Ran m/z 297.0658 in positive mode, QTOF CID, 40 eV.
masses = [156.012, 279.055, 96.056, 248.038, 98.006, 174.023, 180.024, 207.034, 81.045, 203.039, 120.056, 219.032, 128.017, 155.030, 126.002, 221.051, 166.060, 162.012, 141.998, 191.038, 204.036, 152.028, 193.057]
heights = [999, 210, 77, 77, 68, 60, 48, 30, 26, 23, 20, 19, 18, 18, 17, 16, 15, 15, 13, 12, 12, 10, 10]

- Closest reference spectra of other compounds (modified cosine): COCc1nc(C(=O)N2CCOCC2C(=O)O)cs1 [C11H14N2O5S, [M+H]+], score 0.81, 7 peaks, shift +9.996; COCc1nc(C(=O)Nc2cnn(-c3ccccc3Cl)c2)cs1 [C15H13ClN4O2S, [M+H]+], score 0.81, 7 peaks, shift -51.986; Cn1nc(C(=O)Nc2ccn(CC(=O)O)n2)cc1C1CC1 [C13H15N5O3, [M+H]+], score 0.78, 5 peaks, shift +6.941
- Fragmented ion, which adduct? [M+H]+
- Which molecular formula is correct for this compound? C11H12N4O4S
- Can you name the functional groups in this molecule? carboxylic acid, amide, methoxy, pyrazole, thiazole
- Tentative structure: COCc1nc(C(=O)Nc2ccn(CC(=O)O)n2)cs1
- Assigned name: 2-{3-[2-(methoxymethyl)-1,3-thiazole-4-amido]-1H-pyrazol-1-yl}acetic acid
